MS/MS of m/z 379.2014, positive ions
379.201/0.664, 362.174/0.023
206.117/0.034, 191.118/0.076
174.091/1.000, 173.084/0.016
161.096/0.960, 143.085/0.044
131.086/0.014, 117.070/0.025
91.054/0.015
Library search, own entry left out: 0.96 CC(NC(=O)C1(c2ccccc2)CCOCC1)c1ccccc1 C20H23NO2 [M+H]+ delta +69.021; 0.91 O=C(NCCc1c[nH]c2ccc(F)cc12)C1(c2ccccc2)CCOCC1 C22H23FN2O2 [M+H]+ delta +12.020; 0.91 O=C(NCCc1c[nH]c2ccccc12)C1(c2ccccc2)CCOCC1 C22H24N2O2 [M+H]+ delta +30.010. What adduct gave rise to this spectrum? [M+H]+. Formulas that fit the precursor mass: C23H26N2O3 (-0.6 ppm), C16H31F4O3P (-1.5 ppm), C17H32Cl2N4O (-3.2 ppm); 31 CHNOPSFCl formulas within 5 ppm. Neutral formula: C23H26N2O3. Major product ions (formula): 191.118 C11H15N2O+; 174.091 C11H12NO+; 161.096 C11H13O+. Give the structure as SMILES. [nH]1cc(CCNC(=O)C2(c3ccccc3)CCOCC2)c2cc(OC)ccc12. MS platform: Orbitrap ID-X. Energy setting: 20% (normalized).
